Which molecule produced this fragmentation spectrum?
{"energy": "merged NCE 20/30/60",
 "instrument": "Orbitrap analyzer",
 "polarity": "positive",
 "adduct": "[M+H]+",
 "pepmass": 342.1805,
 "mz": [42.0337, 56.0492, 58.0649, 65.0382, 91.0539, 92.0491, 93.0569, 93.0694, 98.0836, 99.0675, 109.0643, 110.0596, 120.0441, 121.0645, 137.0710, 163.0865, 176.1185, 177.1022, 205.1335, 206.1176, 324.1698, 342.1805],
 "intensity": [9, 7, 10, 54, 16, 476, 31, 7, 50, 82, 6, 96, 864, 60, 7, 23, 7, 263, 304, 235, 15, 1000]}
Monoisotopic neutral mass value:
341.1739
Suggest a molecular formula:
C19H23N3O3
Write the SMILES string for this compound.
Cc1cccc(OCC(=O)NCCCNC(=O)c2ccc(C)nc2)c1
